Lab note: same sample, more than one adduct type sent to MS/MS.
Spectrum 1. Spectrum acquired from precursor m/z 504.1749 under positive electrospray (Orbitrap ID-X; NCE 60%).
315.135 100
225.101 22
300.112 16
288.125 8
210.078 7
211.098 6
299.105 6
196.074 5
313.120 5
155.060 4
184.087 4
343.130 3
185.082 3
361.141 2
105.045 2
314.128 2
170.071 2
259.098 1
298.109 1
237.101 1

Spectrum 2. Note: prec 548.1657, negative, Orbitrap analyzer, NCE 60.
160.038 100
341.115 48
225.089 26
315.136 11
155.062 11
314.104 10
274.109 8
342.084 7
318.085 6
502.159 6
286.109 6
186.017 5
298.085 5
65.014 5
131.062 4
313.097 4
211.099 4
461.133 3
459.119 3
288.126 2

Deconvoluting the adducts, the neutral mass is 503.1676 from 504.1749 as [M+H]+, 503.1675 from 548.1657 as [M+HCOO]-.
{"formula": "C26H20F3N7O", "fragments": "from the [M+HCOO]- precursor, 502.159 C26H19F3N7O-, 315.136 C18H15N6-, 314.104 C18H12N5O-, 225.089 C11H9N6-, 160.038 C7H5F3N-", "class": "Anilides", "smiles": "Cc1ccc(C(=O)Nc2cccc(C(F)(F)F)c2)cc1Nc1nc(-c2cccnc2)nc2c1cnn2C", "name": "NVP-BHG712"}
